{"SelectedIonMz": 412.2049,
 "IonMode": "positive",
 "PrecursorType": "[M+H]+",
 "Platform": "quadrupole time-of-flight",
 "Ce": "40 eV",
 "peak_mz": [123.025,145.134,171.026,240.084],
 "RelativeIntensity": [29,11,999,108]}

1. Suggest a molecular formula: C20H27F2N3O4
2. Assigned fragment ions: 240.084 C12H12F2NO2+, 171.026 C8H5F2O2+
3. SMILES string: O(C)CCN1CCN(C(=O)C2CCCN2C(=O)c2ccccc2OC(F)F)CC1
